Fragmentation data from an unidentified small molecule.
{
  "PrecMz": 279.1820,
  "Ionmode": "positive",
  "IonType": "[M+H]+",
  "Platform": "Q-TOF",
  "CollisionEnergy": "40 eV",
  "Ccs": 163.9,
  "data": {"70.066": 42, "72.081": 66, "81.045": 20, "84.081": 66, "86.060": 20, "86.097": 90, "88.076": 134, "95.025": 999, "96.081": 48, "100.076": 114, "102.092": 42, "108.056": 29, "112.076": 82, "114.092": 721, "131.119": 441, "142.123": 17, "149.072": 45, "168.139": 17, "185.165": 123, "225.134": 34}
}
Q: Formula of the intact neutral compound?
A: C14H22N4O2
Q: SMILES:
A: C1C(CN(CC2CC2)C(=O)c2cn[nH]c2)OCCN1C
